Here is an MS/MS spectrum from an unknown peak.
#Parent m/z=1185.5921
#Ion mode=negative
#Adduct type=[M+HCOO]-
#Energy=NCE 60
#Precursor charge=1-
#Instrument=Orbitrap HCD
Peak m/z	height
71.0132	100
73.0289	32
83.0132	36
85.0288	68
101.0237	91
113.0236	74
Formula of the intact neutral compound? C54H92O25
Title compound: Hosenkoside K
Deduced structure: C1CC2(C)C(CCC3(C)C2CCC2C(O)C4(CCC(C(C)COC5OC(CO)C(O)C(O)C5O)OC4)CCC23C)C(C)(COC2OC(CO)C(O)C(O)C2O)C1OC1OC(CO)C(O)C(O)C1OC1OC(CO)C(O)C(O)C1O
